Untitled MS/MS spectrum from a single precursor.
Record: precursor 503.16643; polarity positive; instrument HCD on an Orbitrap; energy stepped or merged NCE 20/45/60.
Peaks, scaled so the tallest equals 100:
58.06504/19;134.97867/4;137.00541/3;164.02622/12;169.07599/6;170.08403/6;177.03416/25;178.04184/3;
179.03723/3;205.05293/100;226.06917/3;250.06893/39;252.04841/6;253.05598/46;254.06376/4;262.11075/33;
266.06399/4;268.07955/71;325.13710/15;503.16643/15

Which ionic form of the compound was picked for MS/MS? [M+H]+. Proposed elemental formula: C28H27ClN4OS. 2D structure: Cc1ccc(NCCN(C)CCNc2ccnc3cc(Cl)ccc23)c2c(=O)c3ccccc3sc12.
